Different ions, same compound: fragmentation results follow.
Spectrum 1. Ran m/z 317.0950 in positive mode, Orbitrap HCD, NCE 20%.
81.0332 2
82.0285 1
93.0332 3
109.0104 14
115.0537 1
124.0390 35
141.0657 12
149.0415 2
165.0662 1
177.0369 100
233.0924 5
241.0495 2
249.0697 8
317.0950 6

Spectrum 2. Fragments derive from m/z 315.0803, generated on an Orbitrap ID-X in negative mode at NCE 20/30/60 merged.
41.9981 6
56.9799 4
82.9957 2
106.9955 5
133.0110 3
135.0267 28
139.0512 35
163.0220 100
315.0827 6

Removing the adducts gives 316.0877 from 317.0950 as [M+H]+; 316.0876 from 315.0803 as [M-H]-.
1. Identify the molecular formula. C16H16N2O3S
2. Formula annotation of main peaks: from the [M+H]+ precursor, 249.0697 C12H13N2O2S+, 177.0369 C10H9OS+, 141.0657 C6H9N2O2+, 124.0390 C6H6NO2+, 109.0104 C6H5S+
3. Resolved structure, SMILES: Cc1noc(C)c1C(=O)NCC(c1ccco1)c1cccs1
